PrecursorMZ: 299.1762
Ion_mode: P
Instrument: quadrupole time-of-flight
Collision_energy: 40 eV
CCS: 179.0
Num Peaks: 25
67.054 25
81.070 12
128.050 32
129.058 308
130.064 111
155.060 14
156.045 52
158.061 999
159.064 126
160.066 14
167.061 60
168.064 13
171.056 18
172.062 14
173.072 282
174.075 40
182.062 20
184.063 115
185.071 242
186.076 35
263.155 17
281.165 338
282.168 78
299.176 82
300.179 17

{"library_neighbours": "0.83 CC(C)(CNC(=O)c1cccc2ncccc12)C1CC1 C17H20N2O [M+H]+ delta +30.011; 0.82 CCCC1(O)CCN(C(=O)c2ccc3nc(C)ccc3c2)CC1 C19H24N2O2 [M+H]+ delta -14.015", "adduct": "[M+H]+", "neutral_mass": "298.1681", "formula": "C18H22N2O2", "fragments": "281.165 C18H21N2O+; 185.071 C11H9N2O+; 184.063 C11H8N2O+; 173.072 C10H9N2O+; 167.061 C11H7N2+; 158.061 C10H8NO+; 156.045 C10H6NO+; 129.058 C9H7N+", "neutral_losses": "H2O (water) to 281.165", "rdbe": "9", "smiles": "O=C(NCC1(O)CCCCCC1)c1cccc2ncccc12"}
